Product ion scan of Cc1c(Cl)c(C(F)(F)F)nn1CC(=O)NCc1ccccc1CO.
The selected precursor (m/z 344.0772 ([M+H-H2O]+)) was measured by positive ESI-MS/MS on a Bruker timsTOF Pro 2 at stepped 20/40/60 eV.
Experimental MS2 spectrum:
high (over 30%): 105.0702 / 118.0654 / 197.0092 / 344.0782
mid (5 to 30%): 77.0387 / 91.0544 / 93.0702 / 103.0546 / 117.0576 / 120.0812 / 121.0651 / 132.0812 / 141.0263 / 147.0122 / 160.0763 / 177.0030 / 324.0712
low (up to 5%): 85.9789 / 113.0202
Ion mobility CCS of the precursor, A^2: 173.1
